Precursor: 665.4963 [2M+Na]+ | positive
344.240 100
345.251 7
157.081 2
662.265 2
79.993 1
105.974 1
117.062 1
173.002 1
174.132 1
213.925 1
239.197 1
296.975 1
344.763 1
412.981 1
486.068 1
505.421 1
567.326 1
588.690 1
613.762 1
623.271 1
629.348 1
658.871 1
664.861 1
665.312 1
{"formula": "C17H31N5O", "smiles": "n1[nH]c(C(C)C)nc1CC1CCN(C(=O)N(CC)C(C)C)CC1", "instrument": "Bruker timsTOF Pro 2", "collision_energy": "stepped 20/40/60 eV", "ccs": "255.5"}
